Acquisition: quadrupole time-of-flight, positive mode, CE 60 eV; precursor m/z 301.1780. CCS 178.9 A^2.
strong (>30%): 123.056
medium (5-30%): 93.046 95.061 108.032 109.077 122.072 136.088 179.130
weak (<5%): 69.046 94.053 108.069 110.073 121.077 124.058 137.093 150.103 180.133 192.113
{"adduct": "[M+H]+", "formula": "C15H20N6O", "precursor_ion": "C15H21N6O+", "fragments": "179.130 C9H15N4+; 136.088 C7H10N3+; 123.056 C6H7N2O+", "rdbe": "9", "groups": "amide; piperazine; pyrazole; pyrimidine", "smiles": "CCc1cc(C(=O)N2CCN(c3ccnc(C)n3)CC2)[nH]n1"}
